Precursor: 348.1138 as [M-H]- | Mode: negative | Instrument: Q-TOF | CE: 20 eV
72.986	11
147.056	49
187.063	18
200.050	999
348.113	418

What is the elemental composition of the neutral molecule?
C15H19N5O3S
The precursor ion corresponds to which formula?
C15H18N5O3S-
Fragment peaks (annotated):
200.050 C7H10N3O2S-, 147.056 C8H7N2O-
Which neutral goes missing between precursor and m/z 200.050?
C8H8N2O
What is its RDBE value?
9
What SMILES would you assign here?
n1cccc(C)c1CNC(=O)Nc1nnc(CCCC(=O)OC)s1
